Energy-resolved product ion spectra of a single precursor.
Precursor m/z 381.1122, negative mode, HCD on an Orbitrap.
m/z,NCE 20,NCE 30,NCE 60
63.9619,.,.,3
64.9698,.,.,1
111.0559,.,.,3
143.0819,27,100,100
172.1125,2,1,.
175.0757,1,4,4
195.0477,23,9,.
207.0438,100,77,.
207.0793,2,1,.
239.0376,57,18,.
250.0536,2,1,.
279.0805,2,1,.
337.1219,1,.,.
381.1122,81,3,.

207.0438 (C6H11N2O4S-) dominates at low energy and 143.0819 (C6H11N2O2-) at high energy.
{"adduct": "[M-H]-", "fragments": "239.0376 C11H11O4S-, 207.0438 C6H11N2O4S-, 195.0477 C10H11O2S-, 143.0819 C6H11N2O2-", "formula": "C17H22N2O6S", "smiles": "c1(S(=O)(=O)N2CC(=O)N(CCOC)C2)cc(C(=O)O)cc2c1CCCC2"}
